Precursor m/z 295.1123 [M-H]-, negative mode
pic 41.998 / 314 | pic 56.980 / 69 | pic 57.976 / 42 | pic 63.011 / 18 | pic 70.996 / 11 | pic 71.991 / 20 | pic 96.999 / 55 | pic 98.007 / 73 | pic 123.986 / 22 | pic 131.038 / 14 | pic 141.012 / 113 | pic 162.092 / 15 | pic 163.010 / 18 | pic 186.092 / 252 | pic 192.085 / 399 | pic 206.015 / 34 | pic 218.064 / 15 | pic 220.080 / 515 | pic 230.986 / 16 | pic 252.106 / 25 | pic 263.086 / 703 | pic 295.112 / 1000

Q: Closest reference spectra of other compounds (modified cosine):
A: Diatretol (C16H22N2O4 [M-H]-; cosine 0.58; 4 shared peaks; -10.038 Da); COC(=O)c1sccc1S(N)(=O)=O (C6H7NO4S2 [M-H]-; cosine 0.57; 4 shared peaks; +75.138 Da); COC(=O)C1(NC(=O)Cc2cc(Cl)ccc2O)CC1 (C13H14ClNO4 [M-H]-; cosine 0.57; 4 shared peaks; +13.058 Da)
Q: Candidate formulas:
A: C14H20N2O3S (+0.4 ppm), C14H17F5O (-1.3 ppm), C17H16F4 (+2.6 ppm), C11H18F2N2O5 (+4.0 ppm), C9H15F3N6O2 (-4.3 ppm); 15 CHNOPSFCl formulas within 5 ppm
Q: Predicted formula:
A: C14H20N2O3S
Q: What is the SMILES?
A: COC1(C(=O)Nc2csc(C(N)=O)c2)CCCCCC1
Q: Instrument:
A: Orbitrap ID-X, MSn scans merged into one pseudo-MS2
Q: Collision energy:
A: stepped or merged NCE 20/40/45/60
